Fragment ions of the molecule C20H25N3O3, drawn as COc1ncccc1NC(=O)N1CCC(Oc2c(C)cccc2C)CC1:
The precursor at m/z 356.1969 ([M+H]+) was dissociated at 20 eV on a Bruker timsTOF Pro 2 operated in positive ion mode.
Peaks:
peak | mz | INTENSITY | assignment
1 | 84.082 | 12 | C5H10N+
2 | 110.061 | 2 | C6H8NO+
3 | 151.051 | 100 | C7H7N2O2+
4 | 206.155 | 24 | C13H20NO+
5 | 232.134 | 7 | C14H18NO2+
6 | 234.125 | 3 | C12H16N3O2+
7 | 356.198 | 87 | C20H26N3O3+
Ion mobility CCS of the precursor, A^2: 197.3
